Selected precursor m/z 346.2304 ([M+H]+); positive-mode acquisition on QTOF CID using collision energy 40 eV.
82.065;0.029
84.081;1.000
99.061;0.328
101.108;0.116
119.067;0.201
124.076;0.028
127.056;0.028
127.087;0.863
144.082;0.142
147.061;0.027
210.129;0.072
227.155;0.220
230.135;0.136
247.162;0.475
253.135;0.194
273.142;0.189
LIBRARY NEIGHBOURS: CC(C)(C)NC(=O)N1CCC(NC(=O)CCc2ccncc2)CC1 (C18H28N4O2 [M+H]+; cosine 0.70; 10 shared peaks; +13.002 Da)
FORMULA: C17H29F2N3O2
SMILES: CC(C)(C)NC(=O)N1CCC(NC(=O)C2CCC(F)(F)CC2)CC1
NAME: N-tert-butyl-4-(4,4-difluorocyclohexaneamido)piperidine-1-carboxamide
